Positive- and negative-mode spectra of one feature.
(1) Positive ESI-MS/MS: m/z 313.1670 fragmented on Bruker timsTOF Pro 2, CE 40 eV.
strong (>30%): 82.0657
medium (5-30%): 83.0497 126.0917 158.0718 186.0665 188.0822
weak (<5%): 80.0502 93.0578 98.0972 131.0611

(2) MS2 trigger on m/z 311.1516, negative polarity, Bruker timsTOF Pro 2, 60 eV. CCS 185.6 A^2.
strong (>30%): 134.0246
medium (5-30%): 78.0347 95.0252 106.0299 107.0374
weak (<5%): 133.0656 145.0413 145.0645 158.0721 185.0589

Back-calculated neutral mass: 312.1597 from 313.1670 as [M+H]+, 312.1589 from 311.1516 as [M-H]-.
Question: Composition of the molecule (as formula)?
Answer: C17H20N4O2
Question: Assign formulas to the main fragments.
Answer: from the [M+H]+ precursor, 188.0822 C10H10N3O+; 186.0665 C10H8N3O+; 126.0917 C7H12NO+; 83.0497 C5H7O+; 82.0657 C5H8N+
Question: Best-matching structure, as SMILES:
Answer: C1CNCCC1CC(=O)Nc1ccc(Oc2cnccn2)cc1
